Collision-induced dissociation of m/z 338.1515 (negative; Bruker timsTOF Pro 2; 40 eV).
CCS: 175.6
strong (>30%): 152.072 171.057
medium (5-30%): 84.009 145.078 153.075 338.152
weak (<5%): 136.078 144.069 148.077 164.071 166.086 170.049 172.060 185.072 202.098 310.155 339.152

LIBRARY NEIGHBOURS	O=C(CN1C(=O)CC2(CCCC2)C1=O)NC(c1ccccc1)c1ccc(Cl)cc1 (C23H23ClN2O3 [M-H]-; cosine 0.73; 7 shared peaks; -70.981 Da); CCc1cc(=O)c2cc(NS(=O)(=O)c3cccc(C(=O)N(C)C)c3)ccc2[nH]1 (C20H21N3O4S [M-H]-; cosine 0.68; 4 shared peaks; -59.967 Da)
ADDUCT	[M-H]-
NEUTRAL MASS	339.1583
FORMULA	C19H21N3O3
FRAGMENTS	171.057 C10H7N2O-; 152.072 C8H10NO2-; 145.078 C9H9N2-; 84.009 C3H2NO2-
GROUPS	amide; imide; benzene ring; indole
SMILES	Cc1cc2cc(NC(=O)CN3C(=O)C4CCCCC4C3=O)ccc2[nH]1
